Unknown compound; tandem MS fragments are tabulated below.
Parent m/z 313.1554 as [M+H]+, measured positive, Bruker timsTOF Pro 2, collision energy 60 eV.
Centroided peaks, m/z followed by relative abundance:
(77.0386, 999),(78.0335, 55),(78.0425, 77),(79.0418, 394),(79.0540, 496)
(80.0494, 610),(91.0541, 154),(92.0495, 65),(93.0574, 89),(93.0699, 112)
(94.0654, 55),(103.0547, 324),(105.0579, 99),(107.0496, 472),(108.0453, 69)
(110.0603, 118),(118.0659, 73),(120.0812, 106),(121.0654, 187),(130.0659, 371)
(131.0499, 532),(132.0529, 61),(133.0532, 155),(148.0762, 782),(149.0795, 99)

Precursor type [M+H]+; M(neutral) = 313.1554 - 1.0073 = 312.1481 Da.
Candidates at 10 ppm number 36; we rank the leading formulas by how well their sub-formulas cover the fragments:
C12H21N6O2P +5.6 ppm, 100%
C11H17FN8O2 +7.3 ppm, 100%
C15H21FN2O4 -1.3 ppm, 98%
C18H20N2O3 +2.3 ppm, 98%
Equal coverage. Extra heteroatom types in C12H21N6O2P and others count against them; C18H20N2O3 stands (+2.3 ppm, RDBE 10).
Assign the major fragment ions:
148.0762 C9H10NO+, loss of C9H11NO2
131.0499 C9H7O+, loss of C9H14N2O2
107.0496 C7H7O+, loss of C11H14N2O2
80.0494 C5H6N+, loss of C13H15NO3
79.0540 C6H7+, loss of C12H14N2O3
79.0418 C5H5N+, loss of C13H16NO3
77.0386 C6H5+, loss of C12H16N2O3
The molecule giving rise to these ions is C1(c2occc2C(=O)N(C)C2CCOC2c2cccnc2)CC1 (C18H20N2O3).
